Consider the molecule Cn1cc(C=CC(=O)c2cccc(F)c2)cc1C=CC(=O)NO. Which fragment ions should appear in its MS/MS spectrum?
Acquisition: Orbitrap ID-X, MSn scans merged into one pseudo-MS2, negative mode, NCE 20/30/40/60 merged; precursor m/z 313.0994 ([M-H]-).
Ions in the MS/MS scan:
MAJOR, >30%: 146.061, 242.098 [C15H13FNO-], 253.077 [C15H10FN2O-], 254.085 [C15H11FN2O-], 313.098 [C17H14FN2O3-]. MODERATE, 5-30%: 57.993 [CNO2-], 227.075, 269.109 [C16H14FN2O-].
